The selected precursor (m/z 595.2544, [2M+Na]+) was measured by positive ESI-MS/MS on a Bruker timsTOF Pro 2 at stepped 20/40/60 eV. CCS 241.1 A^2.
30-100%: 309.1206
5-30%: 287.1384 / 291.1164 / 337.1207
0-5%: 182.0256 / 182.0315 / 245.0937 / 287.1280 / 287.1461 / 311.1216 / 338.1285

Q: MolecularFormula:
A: C16H18N2O3
Q: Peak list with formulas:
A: 309.1206 C16H18N2NaO3+
Q: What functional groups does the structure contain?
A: amide; benzene ring; pyridine
Q: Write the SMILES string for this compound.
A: CC(C)Oc1ccccc1NC(=O)c1ccn(C)c(=O)c1
